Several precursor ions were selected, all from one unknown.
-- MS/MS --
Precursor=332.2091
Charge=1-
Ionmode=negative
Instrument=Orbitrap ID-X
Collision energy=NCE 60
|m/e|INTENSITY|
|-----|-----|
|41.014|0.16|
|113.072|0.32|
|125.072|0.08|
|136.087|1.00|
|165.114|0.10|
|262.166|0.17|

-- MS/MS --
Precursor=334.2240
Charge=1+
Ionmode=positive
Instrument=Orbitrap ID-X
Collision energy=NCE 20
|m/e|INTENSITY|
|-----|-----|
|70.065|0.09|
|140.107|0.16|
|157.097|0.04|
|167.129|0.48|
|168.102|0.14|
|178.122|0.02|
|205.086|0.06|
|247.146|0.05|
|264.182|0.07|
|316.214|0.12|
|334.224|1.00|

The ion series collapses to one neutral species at 333.2164 from 332.2091 as [M-H]-; 333.2167 from 334.2240 as [M+H]+.
Question: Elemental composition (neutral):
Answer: C17H27N5O2
Question: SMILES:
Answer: CCCC(=O)N1CCCC1C(=O)NCc1nnc2n1CCCCC2
